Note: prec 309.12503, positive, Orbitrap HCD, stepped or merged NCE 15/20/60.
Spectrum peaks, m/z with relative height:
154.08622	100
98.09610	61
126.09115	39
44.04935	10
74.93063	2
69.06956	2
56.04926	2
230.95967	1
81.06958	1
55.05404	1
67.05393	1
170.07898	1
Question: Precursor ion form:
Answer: [M+H]+
Question: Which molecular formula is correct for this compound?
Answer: C15H17FN2O4
Question: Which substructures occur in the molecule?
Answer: carboxylic acid, amide, lactam, benzene ring, aryl fluoride
Question: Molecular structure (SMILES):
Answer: O=C(CN1CCCCCC1=O)Nc1ccc(F)c(C(=O)O)c1
